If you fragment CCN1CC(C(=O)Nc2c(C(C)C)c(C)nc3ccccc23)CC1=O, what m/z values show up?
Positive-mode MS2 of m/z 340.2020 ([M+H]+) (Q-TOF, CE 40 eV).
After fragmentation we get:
STRONG | 201.140	202.127	255.150
MEDIUM | 112.077	185.108	186.092	186.117	283.145
